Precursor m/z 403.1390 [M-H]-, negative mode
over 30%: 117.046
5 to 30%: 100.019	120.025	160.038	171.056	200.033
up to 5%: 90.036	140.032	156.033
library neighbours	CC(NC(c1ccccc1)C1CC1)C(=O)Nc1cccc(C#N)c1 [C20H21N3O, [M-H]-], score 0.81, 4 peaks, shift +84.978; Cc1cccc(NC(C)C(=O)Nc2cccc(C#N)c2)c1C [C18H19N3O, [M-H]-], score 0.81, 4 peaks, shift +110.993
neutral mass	404.1460
formula	C20H19F3N4O2
name	N-(2-cyanophenyl)-2-[methyl({[2-(trifluoromethyl)phenyl]carbamoyl}methyl)amino]propanamide
smiles	CC(C(=O)Nc1ccccc1C#N)N(C)CC(=O)Nc1ccccc1C(F)(F)F
instrument	Bruker timsTOF Pro 2
collision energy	60 eV
ccs	191.8
